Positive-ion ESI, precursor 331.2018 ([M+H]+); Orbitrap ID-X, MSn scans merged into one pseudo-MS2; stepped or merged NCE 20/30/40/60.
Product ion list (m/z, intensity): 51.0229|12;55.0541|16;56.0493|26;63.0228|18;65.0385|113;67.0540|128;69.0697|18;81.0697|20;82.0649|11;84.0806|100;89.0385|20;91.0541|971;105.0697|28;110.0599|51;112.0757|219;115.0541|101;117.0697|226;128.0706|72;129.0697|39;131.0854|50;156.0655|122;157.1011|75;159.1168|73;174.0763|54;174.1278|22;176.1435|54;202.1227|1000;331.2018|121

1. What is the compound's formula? C19H26N2O3
2. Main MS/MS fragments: 202.1227 C13H16NO+, 156.0655 C7H10NO3+, 117.0697 C9H9+, 115.0541 C9H7+, 112.0757 C6H10NO+, 91.0541 C7H7+, 67.0540 C5H7+, 65.0385 C5H5+
3. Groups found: carboxylic acid, urea, benzene ring, piperidine
4. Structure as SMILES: c1ccc(CC2CCN(C(=O)N3CCC(C(=O)O)CC3)CC2)cc1
